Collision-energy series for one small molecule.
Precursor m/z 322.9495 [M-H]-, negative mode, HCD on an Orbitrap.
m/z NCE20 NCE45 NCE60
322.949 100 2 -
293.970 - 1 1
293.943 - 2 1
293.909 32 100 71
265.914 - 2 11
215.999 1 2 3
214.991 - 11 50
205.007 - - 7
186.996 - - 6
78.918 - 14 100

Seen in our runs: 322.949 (C12H8BrN2O2S-) tops the low-energy scan, 78.918 (Br-) tops the high-energy scan.
Fragments: 293.909 C10H3BrN2O2S-, 265.914 C9H3BrN2OS-, 214.991 C10H3N2O2S-, 78.918 Br-
Formula: C12H9BrN2O2S
Smiles: CCOc1c(Br)ccc2c1sc1nc[nH]c(=O)c12
